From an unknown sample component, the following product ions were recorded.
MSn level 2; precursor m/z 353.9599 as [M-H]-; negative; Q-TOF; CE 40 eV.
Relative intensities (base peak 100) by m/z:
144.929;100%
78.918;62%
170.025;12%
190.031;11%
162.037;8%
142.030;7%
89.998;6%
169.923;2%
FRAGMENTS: 170.025 C10H4NO2-; 162.037 C6H6F2NO2-; 144.929 C4H2BrO-; 89.998 C5NO-; 78.918 Br-
DIAGNOSTIC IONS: 78.918 = bromide
FORMULA: C11H9BrF3NO4
GROUPS: carboxylic acid, amide, pyrrolidine, furan, trifluoromethyl, aryl bromide
SMILES: O=C(O)C1CN(C(=O)c2occc2Br)CC1C(F)(F)F
